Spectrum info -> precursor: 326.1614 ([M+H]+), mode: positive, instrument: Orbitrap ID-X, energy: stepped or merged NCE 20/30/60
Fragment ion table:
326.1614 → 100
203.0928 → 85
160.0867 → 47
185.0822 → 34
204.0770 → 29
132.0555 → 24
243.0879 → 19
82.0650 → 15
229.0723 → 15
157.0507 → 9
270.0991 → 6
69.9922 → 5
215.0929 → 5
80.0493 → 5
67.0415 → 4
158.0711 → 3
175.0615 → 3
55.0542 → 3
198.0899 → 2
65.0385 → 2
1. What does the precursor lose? C4H8 (butene) to 270.0991
2. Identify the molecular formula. C17H19N5O2
3. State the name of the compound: N-(3-tert-butyl-1,2-oxazol-5-yl)-2-cyclopropylimidazo[1,2-b]pyridazine-6-carboxamide
4. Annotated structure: CC(C)(C)c1cc(NC(=O)c2ccc3nc(C4CC4)cn3n2)on1
